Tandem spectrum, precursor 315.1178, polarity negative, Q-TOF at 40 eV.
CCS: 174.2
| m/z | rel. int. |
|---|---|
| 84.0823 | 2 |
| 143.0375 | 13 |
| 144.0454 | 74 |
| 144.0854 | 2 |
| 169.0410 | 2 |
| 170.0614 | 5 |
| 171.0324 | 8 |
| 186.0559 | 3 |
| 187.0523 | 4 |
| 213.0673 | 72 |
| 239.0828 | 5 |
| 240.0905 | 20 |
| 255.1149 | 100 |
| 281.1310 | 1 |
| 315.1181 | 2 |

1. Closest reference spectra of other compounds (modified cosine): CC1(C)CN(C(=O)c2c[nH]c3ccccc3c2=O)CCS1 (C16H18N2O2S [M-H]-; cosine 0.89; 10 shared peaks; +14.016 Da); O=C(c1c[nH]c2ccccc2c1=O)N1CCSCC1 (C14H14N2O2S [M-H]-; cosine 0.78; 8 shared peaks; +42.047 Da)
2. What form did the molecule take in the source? [M-H]-
3. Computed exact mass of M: 316.1245
4. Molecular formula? C17H20N2O2S
5. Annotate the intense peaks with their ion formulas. 255.1149 C15H15N2O2-, 240.0905 C14H12N2O2-, 239.0828 C14H11N2O2-, 213.0673 C12H9N2O2-, 187.0523 C10H7N2O2-, 171.0324 C10H5NO2-, 144.0454 C9H6NO-, 143.0375 C9H5NO-
6. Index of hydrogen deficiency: 9
7. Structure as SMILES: CC(C)C1CN(C(=O)c2c[nH]c3ccccc3c2=O)CCS1
